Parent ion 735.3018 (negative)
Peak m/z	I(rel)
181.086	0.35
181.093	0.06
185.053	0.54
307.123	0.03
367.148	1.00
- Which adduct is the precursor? [2M-H]-
- Neutral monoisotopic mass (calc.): 368.1548
- Candidate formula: C18H22F2N2O4
- In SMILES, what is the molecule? CC(=O)Nc1cc(NC(=O)CC2(C(=O)O)CCCCCC2)c(F)cc1F
- MS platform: Bruker timsTOF Pro 2
- Collision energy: 40 eV
- CCS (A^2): 253.1
